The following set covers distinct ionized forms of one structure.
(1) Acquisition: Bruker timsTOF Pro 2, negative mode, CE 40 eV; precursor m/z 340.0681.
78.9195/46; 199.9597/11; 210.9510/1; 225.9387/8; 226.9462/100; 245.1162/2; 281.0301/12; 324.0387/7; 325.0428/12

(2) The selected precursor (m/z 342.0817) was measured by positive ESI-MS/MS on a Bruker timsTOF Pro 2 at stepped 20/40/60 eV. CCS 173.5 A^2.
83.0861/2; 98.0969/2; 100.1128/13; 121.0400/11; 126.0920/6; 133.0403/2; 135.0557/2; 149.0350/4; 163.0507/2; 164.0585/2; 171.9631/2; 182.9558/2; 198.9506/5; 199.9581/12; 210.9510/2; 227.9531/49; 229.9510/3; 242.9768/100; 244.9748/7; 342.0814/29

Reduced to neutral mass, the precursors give 341.0754 from 340.0681 as [M-H]-; 341.0744 from 342.0817 as [M+H]+.
1. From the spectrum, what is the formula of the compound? C14H20BrN3O2
2. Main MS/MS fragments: from the [M+H]+ precursor, 242.9768 C8H8BrN2O2+; 227.9531 C7H5BrN2O2+; 199.9581 C6H5BrN2O+; 126.0920 C7H12NO+; 100.1128 C6H14N+
3. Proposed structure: C1CCC(CC)N1C(=O)Nc1cnc(OC)c(Br)c1C
